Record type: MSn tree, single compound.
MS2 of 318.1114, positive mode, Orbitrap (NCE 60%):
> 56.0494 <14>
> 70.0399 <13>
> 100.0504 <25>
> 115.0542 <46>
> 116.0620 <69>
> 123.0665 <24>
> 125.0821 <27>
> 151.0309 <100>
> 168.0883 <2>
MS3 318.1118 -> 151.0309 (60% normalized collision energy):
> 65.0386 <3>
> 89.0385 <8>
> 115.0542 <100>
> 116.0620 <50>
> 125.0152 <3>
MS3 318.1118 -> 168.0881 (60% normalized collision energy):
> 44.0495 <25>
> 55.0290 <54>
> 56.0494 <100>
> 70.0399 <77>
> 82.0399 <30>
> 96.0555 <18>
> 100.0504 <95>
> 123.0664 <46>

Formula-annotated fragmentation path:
C15H17ClN5O+ -(C6H9N5O)-> C9H8Cl+
C15H17ClN5O+ -(C9H7Cl)-> C6H10N5O+
Which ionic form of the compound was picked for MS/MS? [M+H]+. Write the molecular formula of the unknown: C15H16ClN5O. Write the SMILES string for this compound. O=C(NC1CCc2c(Cl)cccc21)N1CCn2cnnc2C1.
